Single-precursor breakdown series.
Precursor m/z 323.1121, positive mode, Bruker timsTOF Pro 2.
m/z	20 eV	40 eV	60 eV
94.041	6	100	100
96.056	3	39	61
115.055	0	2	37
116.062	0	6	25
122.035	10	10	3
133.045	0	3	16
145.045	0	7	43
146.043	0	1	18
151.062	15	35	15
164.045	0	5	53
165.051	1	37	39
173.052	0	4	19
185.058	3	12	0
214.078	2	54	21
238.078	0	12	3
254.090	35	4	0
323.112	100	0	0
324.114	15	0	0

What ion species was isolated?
[M+H]+
Base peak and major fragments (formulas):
185.058 C10H8F3+, 165.051 C10H7F2+, 151.062 C6H7N4O+, 145.045 C10H6F+, 133.045 C9H6F+, 122.035 C5H4N3O+, 96.056 C4H6N3+
What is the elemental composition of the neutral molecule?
C15H13F3N4O
SMILES:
Nc1nccnc1C(=O)NC1CC1c1ccccc1C(F)(F)F
